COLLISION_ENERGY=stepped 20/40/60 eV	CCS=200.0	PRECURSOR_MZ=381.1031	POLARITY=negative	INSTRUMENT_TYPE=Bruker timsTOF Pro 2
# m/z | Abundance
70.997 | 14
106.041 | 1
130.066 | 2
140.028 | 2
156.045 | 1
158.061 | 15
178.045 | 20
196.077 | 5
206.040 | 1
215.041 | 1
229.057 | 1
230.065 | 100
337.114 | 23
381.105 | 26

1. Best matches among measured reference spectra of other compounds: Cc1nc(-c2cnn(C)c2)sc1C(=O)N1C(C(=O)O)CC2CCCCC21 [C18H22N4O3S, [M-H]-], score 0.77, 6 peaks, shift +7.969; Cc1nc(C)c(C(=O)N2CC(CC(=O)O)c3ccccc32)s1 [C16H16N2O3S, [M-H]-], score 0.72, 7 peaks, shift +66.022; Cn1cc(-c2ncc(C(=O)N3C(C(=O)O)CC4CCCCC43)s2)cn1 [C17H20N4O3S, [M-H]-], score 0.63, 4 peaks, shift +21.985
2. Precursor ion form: [M-H]-
3. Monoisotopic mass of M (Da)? 382.1100
4. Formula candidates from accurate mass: C19H18N4O3S (+1.1 ppm), C15H22F3N2O2PS (+3.2 ppm), C16H22N4O3S2 (-7.7 ppm); 153 CHNOPSFCl formulas within 10 ppm
5. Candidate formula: C19H18N4O3S
6. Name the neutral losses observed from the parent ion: CO2 (carbon dioxide) to 337.114
7. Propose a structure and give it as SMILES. Cc1nc(-c2cnn(C)c2)sc1C(=O)N1Cc2ccccc2CC1C(=O)O
